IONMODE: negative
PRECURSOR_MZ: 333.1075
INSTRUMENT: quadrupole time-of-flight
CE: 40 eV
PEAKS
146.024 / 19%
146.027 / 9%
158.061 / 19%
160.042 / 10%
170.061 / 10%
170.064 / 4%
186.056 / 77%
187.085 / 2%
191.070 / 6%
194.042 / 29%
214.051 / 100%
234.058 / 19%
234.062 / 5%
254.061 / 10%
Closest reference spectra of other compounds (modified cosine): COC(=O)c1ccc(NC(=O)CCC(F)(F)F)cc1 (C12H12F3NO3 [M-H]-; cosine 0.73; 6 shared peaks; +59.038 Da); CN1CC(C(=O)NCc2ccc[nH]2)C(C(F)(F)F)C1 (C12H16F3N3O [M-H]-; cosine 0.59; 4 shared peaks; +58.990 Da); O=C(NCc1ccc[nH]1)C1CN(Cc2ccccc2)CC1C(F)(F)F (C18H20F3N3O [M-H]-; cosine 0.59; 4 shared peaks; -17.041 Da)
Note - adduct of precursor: [M-H]-
Candidate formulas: C14H17F3N2O4 (+2.2 ppm), C17H16F6 (-2.5 ppm), C19H20ClFO2 (+3.6 ppm), C11H25Cl2FN4S (-4.0 ppm), C11H17F2N6O2P (+8.7 ppm); 75 CHNOPSFCl formulas within 10 ppm
What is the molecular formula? C14H17F3N2O4
Give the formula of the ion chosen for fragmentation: C14H16F3N2O4-
Note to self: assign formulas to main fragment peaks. 254.061 C12H10F2NO3-, 234.062 C9H9F3N2O2-, 194.042 C10H6F2NO-, 186.056 C11H8NO2-, 158.061 C10H8NO-
Structure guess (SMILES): Cc1cc(C(=O)N2CCCC(O)(CC(N)=O)C2)c(C(F)(F)F)o1
